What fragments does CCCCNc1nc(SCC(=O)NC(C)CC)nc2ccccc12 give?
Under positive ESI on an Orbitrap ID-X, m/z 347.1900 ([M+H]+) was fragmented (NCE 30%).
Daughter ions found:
190.0435 [0.13] <C9H8N3S+>, 218.0385 [0.85] <C10H8N3OS+>, 246.1063 [0.03] <C13H16N3S+>, 274.1010 [1.00] <C14H16N3OS+>, 347.1905 [0.06] <C18H27N4OS+>
